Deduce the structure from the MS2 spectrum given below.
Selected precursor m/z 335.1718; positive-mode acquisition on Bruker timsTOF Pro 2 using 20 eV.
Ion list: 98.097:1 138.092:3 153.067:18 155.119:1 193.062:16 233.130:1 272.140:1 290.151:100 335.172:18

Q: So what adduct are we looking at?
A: [M+H]+
Q: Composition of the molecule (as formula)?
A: C16H22N4O4
Q: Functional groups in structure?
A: ester; amide; methoxy; secondary amine; pyridine
Q: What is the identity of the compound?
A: methyl 6-{2-[(1-carbamoylcyclohexyl)amino]acetamido}pyridine-2-carboxylate
Q: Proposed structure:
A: COC(=O)c1cccc(NC(=O)CNC2(C(N)=O)CCCCC2)n1
